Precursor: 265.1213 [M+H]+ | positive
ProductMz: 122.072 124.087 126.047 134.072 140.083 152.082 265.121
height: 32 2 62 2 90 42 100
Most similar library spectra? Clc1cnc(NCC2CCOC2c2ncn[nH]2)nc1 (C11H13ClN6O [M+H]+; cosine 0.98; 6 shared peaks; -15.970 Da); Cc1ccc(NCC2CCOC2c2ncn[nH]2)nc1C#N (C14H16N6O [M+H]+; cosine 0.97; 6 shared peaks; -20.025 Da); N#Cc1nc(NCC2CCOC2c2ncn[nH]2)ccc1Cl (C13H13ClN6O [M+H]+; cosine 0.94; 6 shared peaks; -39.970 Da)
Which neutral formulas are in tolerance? C11H13FN6O (+2.0 ppm), C9H18FN4O2P (-4.2 ppm), C11H21O5P (+5.2 ppm), C15H17FO3 (-8.1 ppm); 20 CHNOPSFCl formulas within 10 ppm
Formula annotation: C11H13FN6O
Assign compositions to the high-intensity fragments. 152.082 C7H10N3O+, 140.083 C6H10N3O+, 126.047 C5H5FN3+
Proposed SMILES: Fc1cnc(NCC2CCOC2c2ncn[nH]2)nc1
Which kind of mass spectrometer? Bruker timsTOF Pro 2
Energy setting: 20 eV
CCS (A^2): 152.7
